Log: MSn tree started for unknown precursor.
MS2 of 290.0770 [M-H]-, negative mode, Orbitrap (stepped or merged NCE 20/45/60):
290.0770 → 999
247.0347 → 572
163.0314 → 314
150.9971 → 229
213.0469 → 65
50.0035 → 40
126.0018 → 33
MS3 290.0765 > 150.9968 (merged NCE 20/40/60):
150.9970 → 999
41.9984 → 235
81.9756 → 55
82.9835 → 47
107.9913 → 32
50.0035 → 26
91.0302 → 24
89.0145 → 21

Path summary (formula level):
C14H13FN3OS- -(C8H10FN)-> C6H3N2OS-
formula	C14H14FN3OS
smiles	c1(F)cccc(C(=O)Nc2nc3c(s2)CN(C)CC3)c1
name	3-FLUORO-N-{5-METHYL-4H,5H,6H,7H-[1,3]THIAZOLO[5,4-C]PYRIDIN-2-YL}BENZAMIDE
